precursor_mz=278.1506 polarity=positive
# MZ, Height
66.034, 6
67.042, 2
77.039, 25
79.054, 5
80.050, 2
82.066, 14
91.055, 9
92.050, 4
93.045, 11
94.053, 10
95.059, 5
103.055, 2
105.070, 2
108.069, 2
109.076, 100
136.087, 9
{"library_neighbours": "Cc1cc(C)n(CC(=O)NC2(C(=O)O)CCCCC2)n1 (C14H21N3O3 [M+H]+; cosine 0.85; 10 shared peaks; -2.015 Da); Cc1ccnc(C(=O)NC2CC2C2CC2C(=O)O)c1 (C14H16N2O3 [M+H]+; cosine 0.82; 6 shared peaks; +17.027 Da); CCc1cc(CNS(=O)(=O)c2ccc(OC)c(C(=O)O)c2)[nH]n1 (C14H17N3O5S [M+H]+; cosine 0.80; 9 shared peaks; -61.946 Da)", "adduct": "[M+H]+", "formula": "C14H19N3O3", "name": "N-[(1R,3R)-3-hydroxy-7-oxaspiro[3.5]nonan-1-yl]-6-methylpyrimidine-4-carboxamide", "smiles": "Cc1cc(C(=O)NC2CC(O)C23CCOCC3)ncn1", "instrument": "Bruker timsTOF Pro 2", "collision_energy": "60 eV", "ccs": "163.5"}
